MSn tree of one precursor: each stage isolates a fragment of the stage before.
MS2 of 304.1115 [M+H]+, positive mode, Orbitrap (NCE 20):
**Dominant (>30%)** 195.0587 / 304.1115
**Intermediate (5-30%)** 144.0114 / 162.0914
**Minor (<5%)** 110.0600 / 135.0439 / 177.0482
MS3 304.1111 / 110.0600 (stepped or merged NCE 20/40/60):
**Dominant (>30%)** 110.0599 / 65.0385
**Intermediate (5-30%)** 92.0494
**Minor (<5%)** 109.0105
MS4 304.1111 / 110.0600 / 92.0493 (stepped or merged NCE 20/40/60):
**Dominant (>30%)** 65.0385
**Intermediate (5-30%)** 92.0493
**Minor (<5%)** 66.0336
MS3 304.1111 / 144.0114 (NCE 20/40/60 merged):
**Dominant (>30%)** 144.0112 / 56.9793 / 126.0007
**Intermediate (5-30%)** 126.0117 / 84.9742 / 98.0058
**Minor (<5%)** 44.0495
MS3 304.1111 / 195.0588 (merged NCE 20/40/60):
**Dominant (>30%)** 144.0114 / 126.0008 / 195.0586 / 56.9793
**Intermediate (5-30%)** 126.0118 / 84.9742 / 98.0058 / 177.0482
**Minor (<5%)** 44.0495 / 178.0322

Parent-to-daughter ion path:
C15H18N3O2S+, minus C9H10N2OS gives C6H8NO+, minus H2O gives C6H6N+
C15H18N3O2S+, minus C6H7NO gives C9H11N2OS+
formula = C15H17N3O2S
smiles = Cc1ccc(OC2CCN(C(=O)c3csc(C)n3)C2)nc1
